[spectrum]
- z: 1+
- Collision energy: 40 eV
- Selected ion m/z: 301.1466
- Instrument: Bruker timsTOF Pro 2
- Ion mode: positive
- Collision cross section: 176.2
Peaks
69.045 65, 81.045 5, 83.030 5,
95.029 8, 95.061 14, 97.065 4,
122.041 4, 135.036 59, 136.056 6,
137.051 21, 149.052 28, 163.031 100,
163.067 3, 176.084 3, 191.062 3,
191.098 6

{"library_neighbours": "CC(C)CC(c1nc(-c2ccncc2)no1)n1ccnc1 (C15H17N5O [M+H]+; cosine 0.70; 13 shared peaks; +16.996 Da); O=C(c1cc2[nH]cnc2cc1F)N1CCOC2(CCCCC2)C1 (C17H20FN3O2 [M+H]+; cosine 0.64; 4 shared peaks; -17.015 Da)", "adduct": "[M+H]+", "formula": "C16H17FN4O", "fragments": "163.031 C8H4FN2O+, 135.036 C7H4FN2+, 69.045 C3H5N2+", "groups": "benzene ring, imidazole, aryl fluoride", "smiles": "CC(C)CC(c1nc(-c2ccccc2F)no1)n1ccnc1"}
